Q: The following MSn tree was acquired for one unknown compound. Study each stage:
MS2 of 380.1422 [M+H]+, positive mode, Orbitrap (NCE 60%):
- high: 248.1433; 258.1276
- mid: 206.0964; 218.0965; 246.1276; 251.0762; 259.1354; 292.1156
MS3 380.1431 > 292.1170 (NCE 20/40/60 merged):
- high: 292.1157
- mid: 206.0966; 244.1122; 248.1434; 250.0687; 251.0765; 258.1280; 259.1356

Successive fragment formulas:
C21H22N3O2S+ -(C2H4N2O2)-> C19H18NS+
formula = C21H21N3O2S
class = Phenylpiperidines
smiles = NC1CCCN(c2c(C=C3SC(=O)NC3=O)cccc2-c2ccccc2)C1
